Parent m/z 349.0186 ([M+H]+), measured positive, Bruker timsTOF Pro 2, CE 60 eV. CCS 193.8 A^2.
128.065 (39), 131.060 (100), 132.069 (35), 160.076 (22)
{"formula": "C15H13BrN2O3", "precursor_ion": "C15H14BrN2O3+", "fragments": "160.076 C10H10NO+, 132.069 C8H8N2+, 131.060 C8H7N2+", "groups": "amide; benzene ring; pyridine; aryl bromide", "smiles": "O=C(NCC1COc2ccccc2O1)c1ccncc1Br"}
